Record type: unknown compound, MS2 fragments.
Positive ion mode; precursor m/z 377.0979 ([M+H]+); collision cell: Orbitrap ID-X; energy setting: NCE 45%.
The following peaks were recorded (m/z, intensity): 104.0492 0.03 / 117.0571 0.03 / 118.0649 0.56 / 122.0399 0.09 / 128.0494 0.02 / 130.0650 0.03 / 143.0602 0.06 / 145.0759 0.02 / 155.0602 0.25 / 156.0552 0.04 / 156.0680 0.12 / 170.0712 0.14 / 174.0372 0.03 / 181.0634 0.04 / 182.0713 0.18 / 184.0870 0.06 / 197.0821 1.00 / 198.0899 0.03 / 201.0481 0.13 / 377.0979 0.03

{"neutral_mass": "376.0906", "precursor_ion": "C19H14FN6S+", "fragments": "155.0602 C10H7N2+, 143.0602 C9H7N2+", "formula": "C19H13FN6S", "rdbe": "16", "groups": "benzene ring, pyrazole, aryl fluoride", "smiles": "n12nc(-c3cnn(-c4ccccc4)c3C)sc1nnc2-c1cccc(F)c1", "name": "3-(3-fluorophenyl)-6-(5-methyl-1-phenyl-1H-pyrazol-4-yl)[1,2,4]triazolo[3,4-b][1,3,4]thiadiazole"}
